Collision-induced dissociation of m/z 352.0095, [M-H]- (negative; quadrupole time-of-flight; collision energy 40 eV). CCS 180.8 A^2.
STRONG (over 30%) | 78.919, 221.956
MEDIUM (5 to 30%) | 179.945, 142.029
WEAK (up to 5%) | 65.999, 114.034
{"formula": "C17H12BrN3O", "smiles": "N#Cc1ccc(NCc2ncc(-c3cccc(Br)c3)o2)cc1"}
